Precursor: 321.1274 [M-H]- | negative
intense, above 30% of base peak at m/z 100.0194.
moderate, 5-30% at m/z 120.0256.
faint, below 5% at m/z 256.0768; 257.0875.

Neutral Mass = 322.1342
Formula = C17H15FN6
Fragments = 120.0256 C7H3FN-; 100.0194 C7H2N-
Smiles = Cc1ccc(NCc2cc(C#N)ccc2F)cc1-n1nnnc1C
Instrument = Bruker timsTOF Pro 2
Collision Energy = 60 eV
Ccs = 178.7
